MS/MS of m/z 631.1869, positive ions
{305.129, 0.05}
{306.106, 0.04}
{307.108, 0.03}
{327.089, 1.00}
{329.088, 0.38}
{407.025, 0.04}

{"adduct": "[2M+Na]+", "formula": "C16H17ClN2O2", "instrument": "Bruker timsTOF Pro 2", "collision_energy": "stepped 20/40/60 eV", "ccs": "223.3"}
